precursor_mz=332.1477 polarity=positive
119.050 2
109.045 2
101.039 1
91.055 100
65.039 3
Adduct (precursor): [M+H]+. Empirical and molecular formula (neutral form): C16H20F3NO3. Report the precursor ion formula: C16H21F3NO3+. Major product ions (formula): 91.055 C7H7+. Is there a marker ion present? 91.055 = benzyl/tropylium. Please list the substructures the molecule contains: alcohol, secondary amine, benzene ring, trifluoromethyl. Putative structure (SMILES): OCC(NC1COC2(CCC2)C1)c1ccccc1OC(F)(F)F. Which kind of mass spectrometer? Bruker timsTOF Pro 2. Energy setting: 60 eV. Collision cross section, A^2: 169.4.
